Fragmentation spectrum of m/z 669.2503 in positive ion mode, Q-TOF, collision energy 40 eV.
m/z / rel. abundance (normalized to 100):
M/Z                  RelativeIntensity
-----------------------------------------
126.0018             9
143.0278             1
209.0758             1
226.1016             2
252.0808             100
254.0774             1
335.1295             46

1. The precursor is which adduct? [2M+H]+
2. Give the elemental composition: C14H18N6O2S
3. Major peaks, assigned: 126.0018 C5H4NOS+
4. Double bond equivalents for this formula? 9
5. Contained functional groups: amide, urea, piperidine, pyrazole, thiazole
6. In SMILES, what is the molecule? Cc1ncsc1C(=O)NC1CCN(C(=O)Nc2cn[nH]c2)CC1
